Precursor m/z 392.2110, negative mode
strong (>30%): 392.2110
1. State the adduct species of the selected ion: [M+Cl]-
2. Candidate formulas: C21H31N3O2 (-0.1 ppm), C14H31N9S (-2.0 ppm), C14H28FN9O (+4.2 ppm), C19H36NO3P (-4.7 ppm); 12 CHNOPSFCl formulas within 5 ppm
3. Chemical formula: C21H31N3O2
4. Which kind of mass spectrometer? Orbitrap ID-X
5. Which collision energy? NCE 15/20/60 merged
